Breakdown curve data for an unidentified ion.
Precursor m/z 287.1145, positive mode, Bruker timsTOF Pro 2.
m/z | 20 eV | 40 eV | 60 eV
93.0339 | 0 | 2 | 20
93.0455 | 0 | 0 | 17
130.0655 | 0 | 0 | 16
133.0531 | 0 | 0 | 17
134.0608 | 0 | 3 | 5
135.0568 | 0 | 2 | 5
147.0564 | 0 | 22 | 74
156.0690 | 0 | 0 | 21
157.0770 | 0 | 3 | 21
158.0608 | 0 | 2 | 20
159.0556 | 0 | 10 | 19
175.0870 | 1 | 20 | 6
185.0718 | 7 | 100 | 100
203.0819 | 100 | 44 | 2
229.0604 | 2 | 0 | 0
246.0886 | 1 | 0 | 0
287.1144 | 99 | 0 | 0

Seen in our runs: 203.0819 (C11H11N2O2+) tops the low-energy scan, 185.0718 (C11H9N2O+) tops the high-energy scan.
1. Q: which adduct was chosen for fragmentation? [M+H]+
2. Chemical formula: C14H14N4O3
3. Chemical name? (3R,5R)-1-(1,3-benzoxazol-2-yl)-5-(3-methyl-1,2,4-oxadiazol-5-yl)pyrrolidin-3-ol
4. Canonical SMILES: Cc1noc(C2CC(O)CN2c2nc3ccccc3o2)n1
